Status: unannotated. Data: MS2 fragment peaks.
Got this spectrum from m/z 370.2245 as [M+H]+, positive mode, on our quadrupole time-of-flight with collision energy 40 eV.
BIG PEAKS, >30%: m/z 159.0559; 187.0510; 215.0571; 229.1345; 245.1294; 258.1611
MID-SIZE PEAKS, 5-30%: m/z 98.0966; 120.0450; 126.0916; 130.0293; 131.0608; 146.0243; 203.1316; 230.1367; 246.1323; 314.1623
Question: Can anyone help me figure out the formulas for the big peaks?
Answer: 314.1623 C16H20N5O2+, 245.1294 C14H17N2O2+, 229.1345 C14H17N2O+, 215.0571 C10H7N4O2+, 203.1316 C11H15N4+, 187.0510 C10H7N2O2+, 159.0559 C9H7N2O+, 130.0293 C8H4NO+
Question: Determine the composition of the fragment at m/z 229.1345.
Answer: C14H17N2O+
Question: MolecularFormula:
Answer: C20H27N5O2
Question: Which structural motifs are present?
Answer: amide, benzene ring
Question: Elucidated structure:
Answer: CC(C)(C)n1cc(C(=O)Nc2ccc(C(=O)N3CCCCCC3)cc2)nn1
